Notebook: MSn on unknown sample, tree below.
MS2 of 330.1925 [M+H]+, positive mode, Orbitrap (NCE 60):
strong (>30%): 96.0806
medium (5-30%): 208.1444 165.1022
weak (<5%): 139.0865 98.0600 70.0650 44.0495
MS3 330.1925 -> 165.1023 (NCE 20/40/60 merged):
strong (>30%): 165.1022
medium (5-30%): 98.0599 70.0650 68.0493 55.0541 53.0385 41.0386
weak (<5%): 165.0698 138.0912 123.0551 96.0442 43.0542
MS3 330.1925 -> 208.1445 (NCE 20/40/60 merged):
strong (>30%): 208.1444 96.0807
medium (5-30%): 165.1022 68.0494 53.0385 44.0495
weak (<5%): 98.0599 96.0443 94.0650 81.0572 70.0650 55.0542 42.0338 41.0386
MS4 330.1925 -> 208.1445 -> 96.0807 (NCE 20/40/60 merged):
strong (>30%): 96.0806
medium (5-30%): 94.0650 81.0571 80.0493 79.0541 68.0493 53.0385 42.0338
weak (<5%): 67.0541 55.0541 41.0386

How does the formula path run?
C17H24N5O2+ -(C8H11N3O)-> C9H13N2O+
C17H24N5O2+ -(C6H6N2O)-> C11H18N3O+ -(C5H8N2O)-> C6H10N+
Q: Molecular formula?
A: C17H23N5O2
Q: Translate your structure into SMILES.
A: CC(C)c1nnc(C2CCN(CC(=O)Nc3cccnc3)CC2)o1
